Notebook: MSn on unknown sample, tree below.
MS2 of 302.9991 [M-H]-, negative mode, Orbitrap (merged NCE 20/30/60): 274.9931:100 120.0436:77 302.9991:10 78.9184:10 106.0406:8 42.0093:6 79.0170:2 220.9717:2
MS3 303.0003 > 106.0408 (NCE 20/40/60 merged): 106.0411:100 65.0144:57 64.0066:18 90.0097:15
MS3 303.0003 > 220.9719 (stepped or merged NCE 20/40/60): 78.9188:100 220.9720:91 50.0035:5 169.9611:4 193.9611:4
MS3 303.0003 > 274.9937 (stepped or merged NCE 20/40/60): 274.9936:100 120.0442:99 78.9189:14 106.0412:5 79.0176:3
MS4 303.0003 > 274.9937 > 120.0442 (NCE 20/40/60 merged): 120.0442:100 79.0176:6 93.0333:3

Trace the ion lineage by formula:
C11H8BrN6- -(N2)-> C11H8BrN4-
Formula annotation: C11H9BrN6. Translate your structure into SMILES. Cc1[nH]ncc1-c1nnnn1-c1ccc(Br)cc1.
